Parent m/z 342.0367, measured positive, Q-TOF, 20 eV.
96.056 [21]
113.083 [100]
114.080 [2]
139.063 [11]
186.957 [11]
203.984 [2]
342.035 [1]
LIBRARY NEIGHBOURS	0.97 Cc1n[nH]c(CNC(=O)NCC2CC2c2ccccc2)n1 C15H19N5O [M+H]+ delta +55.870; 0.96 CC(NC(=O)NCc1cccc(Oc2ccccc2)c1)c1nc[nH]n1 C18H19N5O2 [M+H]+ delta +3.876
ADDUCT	[M+H]+
FORMULA	C12H13BrFN5O
GROUPS	urea; benzene ring; aryl fluoride; aryl bromide
SMILES	Cc1n[nH]c(CNC(=O)NCc2ccc(F)cc2Br)n1
NAME	1-[(2-bromo-4-fluorophenyl)methyl]-3-[(3-methyl-1H-1,2,4-triazol-5-yl)methyl]urea
